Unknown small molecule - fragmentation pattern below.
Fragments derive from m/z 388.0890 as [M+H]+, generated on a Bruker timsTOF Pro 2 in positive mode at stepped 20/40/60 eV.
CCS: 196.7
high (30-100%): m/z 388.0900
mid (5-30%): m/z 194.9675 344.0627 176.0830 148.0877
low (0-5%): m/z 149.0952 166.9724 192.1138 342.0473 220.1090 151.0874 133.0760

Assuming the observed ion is [M+H]+, M is 388.0890 - 1.0073 = 387.0817 Da.
formula_candidates=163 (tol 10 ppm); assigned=C19H18ClN3O2S; error=+2.3 ppm; rdbe=12
Main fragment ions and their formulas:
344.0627 C17H15ClN3OS+, loss of C2H4O
194.9675 C9H4ClOS+, loss of C10H15N3O
192.1138 C10H14N3O+, loss of C9H5ClOS
166.9724 C8H4ClS+, loss of C11H15N3O2
148.0877 C8H10N3+, loss of C11H9ClO2S
In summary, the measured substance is Cc1nc(N2CCOCC2)ccc1NC(=O)c1sc2ccccc2c1Cl, of composition C19H18ClN3O2S.
